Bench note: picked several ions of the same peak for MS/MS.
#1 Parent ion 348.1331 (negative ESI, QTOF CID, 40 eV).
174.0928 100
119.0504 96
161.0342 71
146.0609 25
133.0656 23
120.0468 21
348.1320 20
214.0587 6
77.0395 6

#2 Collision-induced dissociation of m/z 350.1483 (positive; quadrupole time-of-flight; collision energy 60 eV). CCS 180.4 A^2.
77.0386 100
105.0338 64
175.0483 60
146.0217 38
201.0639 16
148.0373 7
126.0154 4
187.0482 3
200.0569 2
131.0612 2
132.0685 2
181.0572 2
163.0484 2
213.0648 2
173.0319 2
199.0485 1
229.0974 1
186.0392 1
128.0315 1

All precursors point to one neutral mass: 349.1404 from 348.1331 as [M-H]-, 349.1410 from 350.1483 as [M+H]+.
Top-ranked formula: C18H18F3N3O
Assign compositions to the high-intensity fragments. from the [M+H]+ precursor, 201.0639 C9H8F3N2+, 175.0483 C7H6F3N2+, 146.0217 C6H3F3N+, 105.0338 C7H5O+, 77.0386 C6H5+
Structure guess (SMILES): c1ccc(C(=O)NC2CCN(c3ccc(C(F)(F)F)cn3)CC2)cc1
